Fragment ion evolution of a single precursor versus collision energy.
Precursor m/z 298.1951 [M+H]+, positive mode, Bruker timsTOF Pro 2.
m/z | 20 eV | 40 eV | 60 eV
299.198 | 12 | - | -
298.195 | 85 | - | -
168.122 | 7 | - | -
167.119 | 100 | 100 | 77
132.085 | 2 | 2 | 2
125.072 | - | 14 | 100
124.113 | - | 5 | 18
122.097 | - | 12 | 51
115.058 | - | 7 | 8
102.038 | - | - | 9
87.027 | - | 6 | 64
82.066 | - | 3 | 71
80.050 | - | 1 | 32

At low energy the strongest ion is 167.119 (C9H15N2O+), but at high energy 125.072 (C6H9N2O+) outgrows it.
FORMULA	C15H27N3OS
SMILES	CC1(C)CN(C(=O)NCC2CCN(C3CC3)C2)CCS1
